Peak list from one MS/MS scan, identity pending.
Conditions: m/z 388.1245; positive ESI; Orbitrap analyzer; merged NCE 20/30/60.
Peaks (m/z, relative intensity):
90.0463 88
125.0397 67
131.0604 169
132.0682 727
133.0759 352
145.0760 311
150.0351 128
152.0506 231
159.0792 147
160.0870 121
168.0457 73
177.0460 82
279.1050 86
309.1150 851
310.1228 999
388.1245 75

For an [M+H]+ ion, the uncharged species has mass 388.1245 - 1.0073 = 387.1172 Da.
Formula: C18H18FN5O2S, +1.8 ppm, RDBE 12 (one of 64 candidates at 5 ppm).
Product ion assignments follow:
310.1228 C17H15FN4O+, loss of CH4NOS
309.1150 C17H14FN4O+, loss of CH5NOS
279.1050 C16H12FN4+, loss of C2H7NO2S
160.0870 C9H10N3+, loss of C9H9FN2O2S
159.0792 C9H9N3+, loss of C9H10FN2O2S
125.0397 C7H6FO+, loss of C11H13N5OS
Pretty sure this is Atuveciclib, C18H18FN5O2S, SMILES COc1cc(F)ccc1-c1ncnc(Nc2cccc(CS(C)(=N)=O)c2)n1.
